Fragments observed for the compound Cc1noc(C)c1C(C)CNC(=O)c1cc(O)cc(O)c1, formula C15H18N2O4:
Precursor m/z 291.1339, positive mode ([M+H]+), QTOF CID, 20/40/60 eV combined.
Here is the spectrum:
Large: 137.024 [C7H5O3+]
Medium: 81.034 [C5H5O+]	96.081 [C6H10N+]	109.029 [C6H5O2+]	138.092 [C8H12NO+]	291.135 [C15H19N2O4+]
Small: 81.057 [C5H7N+]
